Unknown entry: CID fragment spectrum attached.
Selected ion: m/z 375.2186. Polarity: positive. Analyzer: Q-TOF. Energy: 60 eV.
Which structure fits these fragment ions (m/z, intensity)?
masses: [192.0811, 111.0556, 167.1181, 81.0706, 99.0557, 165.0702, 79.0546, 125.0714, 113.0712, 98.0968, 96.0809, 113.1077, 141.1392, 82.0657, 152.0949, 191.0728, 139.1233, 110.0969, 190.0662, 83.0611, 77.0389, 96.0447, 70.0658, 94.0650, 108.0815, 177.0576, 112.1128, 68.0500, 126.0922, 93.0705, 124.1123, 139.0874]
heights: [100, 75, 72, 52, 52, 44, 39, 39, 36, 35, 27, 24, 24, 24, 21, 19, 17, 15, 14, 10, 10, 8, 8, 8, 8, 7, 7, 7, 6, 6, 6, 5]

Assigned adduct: [M+H]+. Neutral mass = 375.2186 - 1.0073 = 374.2113 Da.
Note: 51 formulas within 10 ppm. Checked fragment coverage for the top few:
C20H27FN4O2 -1.3 ppm, 86%
C23H26N4O +1.8 ppm, 100%
C13H24F2N10O +2.8 ppm, 95%
C15H30N6O3S +3.5 ppm, 93%
Looks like C23H26N4O is the answer: fragments fit, +1.8 ppm, RDBE 13.
Candidate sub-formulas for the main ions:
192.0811 C14H10N+, loss of C9H17N3O
167.1181 C9H15N2O+, loss of C14H12N2
165.0702 C13H9+, loss of C10H18N4O
111.0556 C5H7N2O+, loss of C18H20N2
99.0557 C4H7N2O+, loss of C19H20N2
81.0706 C6H9+, loss of C17H18N4O
79.0546 C6H7+, loss of C17H20N4O
Assign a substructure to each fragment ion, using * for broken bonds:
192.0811 *Cc1ccc(-c2ccccc2C#N)cc1
167.1181 *C(=O)N1CCC2CCC(C1)N2C
165.0702 *Cc1ccc(-c2ccccc2*)cc1
Record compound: N-({2'-cyano-[1,1'-biphenyl]-4-yl}methyl)-9-methyl-3,9-diazabicyclo[4.2.1]nonane-3-carboxamide [C23H26N4O] CN1C2CCC1CN(C(=O)NCc1ccc(-c3ccccc3C#N)cc1)CC2
